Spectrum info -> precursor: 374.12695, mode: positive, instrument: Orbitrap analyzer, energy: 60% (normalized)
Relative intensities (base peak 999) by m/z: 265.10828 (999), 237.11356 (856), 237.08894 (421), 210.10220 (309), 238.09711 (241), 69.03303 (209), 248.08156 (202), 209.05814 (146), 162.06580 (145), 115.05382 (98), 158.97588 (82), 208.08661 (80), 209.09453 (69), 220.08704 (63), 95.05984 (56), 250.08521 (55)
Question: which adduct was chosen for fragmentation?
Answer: [M+H]+
Question: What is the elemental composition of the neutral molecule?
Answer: C17H19N5O3S
Question: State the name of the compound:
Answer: N~6~,N~6~-DIMETHYL-9-OXO-2-PHENYL-5,7,8,9-TETRAHYDROPYRAZOLO[1,5-A]PYRIDO[3,4-D]PYRIMIDINE-6(1H)-SULFONAMIDE
Question: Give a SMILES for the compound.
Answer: c1(-c2cc3nc4c(c(=O)n3[nH]2)CCN(S(=O)(=O)N(C)C)C4)ccccc1
